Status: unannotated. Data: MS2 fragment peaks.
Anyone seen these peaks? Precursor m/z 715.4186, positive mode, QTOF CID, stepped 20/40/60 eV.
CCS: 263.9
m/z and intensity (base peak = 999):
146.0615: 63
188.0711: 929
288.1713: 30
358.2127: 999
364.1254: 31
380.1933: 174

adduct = [2M+H]+
formula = C20H27N3O3
smiles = CC(=O)N1CCc2cc(C(=O)N3CCCC(NC(=O)C(C)C)C3)ccc21
